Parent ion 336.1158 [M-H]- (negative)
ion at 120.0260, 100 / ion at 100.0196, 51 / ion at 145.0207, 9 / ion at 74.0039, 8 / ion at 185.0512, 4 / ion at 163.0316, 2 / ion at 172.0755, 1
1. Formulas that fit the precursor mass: C19H16FN3O2 (+1.3 ppm), C9H14F3N9O2 (+2.4 ppm), C12H13F2N9O (+5.8 ppm), C13H21ClFN3O4 (+7.8 ppm); 58 CHNOPSFCl formulas within 10 ppm
2. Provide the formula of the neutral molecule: C19H16FN3O2
3. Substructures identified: amide, lactam, nitrile, benzene ring, aryl fluoride
4. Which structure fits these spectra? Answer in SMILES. N#Cc1cc(C(=O)NC2CCC(=O)NC2c2ccccc2)ccc1F
5. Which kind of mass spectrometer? Bruker timsTOF Pro 2
6. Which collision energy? 40 eV
7. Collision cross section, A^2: 180.8
